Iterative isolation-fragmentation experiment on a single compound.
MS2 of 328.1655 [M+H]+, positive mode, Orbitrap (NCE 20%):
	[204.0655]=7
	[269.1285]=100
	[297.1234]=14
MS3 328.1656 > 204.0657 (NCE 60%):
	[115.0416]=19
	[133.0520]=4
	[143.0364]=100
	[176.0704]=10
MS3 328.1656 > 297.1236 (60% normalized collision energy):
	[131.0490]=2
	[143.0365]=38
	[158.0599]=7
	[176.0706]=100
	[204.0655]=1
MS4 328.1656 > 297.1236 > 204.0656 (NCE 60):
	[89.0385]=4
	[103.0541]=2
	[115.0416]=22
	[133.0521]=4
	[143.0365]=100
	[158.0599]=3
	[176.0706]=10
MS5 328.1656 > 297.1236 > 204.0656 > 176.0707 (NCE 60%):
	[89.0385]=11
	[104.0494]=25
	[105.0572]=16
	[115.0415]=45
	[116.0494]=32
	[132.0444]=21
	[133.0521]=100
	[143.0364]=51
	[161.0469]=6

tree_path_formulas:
C18H22N3O3+ -(CH5N)-> C17H17N2O3+
Formula: C18H21N3O3
Smiles: CNC(=O)C1(NC(=O)c2cc3ccccc3c(OC)n2)CCCC1
